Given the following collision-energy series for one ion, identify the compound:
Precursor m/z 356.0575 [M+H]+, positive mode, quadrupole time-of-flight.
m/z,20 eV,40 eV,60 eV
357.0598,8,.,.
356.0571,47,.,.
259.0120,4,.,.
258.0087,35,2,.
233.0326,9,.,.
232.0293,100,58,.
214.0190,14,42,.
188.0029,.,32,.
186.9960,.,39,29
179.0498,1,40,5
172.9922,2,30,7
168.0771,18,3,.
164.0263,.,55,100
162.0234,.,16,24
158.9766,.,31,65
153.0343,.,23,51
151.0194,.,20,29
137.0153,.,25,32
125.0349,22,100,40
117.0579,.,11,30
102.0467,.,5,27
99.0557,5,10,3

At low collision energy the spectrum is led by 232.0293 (C10H12Cl2NO+); at high energy, 164.0263 (C9H7ClN+) takes over.
Formula	C15H15Cl2N3O3
Name	2-(3,4-dichlorophenyl)-N-(5-methyl-1,2-oxazol-3-yl)morpholine-4-carboxamide
Smiles	Cc1cc(NC(=O)N2CCOC(c3ccc(Cl)c(Cl)c3)C2)no1
